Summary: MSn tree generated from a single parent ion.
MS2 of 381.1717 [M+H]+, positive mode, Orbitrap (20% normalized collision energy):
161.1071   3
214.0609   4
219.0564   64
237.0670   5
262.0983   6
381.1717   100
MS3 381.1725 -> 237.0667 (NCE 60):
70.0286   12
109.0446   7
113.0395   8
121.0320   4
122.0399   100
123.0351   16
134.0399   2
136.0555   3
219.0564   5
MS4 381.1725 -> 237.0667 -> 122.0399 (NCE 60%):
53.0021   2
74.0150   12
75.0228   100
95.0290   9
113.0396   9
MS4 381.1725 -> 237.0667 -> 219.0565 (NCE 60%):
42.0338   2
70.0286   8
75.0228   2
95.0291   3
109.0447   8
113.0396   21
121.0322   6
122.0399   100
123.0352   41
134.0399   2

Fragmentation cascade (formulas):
C21H22FN4O2+ -(C7H13FN2)-> C14H9N2O2+ -(H2O)-> C14H7N2O+
formula: C21H21FN4O2
smiles: COc1cn(-c2ccc(F)cc2)nc1C(=O)N1CCN(c2ccccc2)CC1
